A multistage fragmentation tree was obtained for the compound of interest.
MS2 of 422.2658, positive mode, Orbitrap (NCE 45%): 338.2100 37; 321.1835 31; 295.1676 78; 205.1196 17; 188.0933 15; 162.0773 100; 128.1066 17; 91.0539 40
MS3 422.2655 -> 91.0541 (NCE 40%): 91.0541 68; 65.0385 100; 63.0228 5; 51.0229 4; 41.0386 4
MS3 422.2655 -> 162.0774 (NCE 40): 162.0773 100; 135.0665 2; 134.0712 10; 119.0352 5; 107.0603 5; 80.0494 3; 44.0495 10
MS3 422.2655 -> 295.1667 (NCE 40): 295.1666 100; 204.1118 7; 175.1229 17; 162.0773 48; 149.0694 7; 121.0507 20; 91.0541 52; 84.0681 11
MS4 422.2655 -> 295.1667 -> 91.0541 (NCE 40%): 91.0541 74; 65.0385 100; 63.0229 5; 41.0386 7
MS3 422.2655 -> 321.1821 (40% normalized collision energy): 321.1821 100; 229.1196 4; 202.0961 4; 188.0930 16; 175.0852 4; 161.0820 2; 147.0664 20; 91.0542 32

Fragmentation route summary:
C23H32N7O+ -(C16H25N7O)-> C7H7+
C23H32N7O+ -(C16H24N2O)-> C7H8N5+
C23H32N7O+ -(C7H13NO)-> C16H19N6+ -(C9H12N6)-> C7H7+
C23H32N7O+ -(C5H11NO)-> C18H21N6+
1. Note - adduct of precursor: [M+H]+
2. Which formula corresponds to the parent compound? C23H31N7O
3. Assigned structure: CC(C)CC(=O)NCCn1ncc2c(N3CCN(Cc4ccccc4)CC3)ncnc21
